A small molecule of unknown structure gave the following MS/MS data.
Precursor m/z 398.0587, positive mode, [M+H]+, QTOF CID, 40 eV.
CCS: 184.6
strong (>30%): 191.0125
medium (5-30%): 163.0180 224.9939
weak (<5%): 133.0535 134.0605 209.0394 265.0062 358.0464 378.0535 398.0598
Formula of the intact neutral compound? C17H11F4N3O2S. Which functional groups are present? amide, methoxy, benzene ring, trifluoromethyl, aryl fluoride. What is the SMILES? COc1ccc(-c2nsc(NC(=O)c3ccc(F)cc3C(F)(F)F)n2)cc1.
